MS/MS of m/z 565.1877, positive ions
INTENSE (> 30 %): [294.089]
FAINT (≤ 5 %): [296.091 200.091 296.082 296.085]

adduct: [2M+Na]+
neutral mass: 271.0991
formula: C11H17N3O3S
rdbe: 5
instrument: Bruker timsTOF Pro 2
collision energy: 20/40/60 eV combined
ccs: 222.9
